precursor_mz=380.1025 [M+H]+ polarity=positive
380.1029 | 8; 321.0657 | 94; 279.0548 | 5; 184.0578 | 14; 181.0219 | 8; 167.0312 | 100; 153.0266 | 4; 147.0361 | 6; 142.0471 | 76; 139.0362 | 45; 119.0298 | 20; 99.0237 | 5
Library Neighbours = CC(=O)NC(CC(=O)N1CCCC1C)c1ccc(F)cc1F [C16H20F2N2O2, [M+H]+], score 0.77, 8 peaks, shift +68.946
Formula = C18H13F4N3O2
Fragments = 321.0657 C16H9F4N2O+
Smiles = CC(=O)NC(Cc1nc(-c2ccc(F)c(F)c2)no1)c1c(F)cccc1F
Name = N-[1-(2,6-difluorophenyl)-2-[3-(3,4-difluorophenyl)-1,2,4-oxadiazol-5-yl]ethyl]acetamide
Instrument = Bruker timsTOF Pro 2
Collision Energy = 20/40/60 eV combined
Ccs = 183.2
